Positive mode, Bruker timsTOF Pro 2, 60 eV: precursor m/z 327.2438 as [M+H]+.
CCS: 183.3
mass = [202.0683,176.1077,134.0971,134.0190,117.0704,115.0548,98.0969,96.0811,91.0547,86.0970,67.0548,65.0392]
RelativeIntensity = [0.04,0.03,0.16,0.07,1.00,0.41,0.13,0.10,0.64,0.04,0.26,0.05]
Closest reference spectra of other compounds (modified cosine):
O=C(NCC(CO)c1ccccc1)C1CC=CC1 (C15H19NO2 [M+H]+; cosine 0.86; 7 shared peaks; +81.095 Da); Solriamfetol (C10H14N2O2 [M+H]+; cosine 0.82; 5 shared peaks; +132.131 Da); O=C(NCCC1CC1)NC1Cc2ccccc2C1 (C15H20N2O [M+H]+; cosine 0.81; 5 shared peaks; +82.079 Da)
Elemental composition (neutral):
C21H30N2O
Is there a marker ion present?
91.0547 = benzyl/tropylium
Proposed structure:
O=C(CC1C=CCC1)NC(Cc1ccccc1)CN1CCCCC1
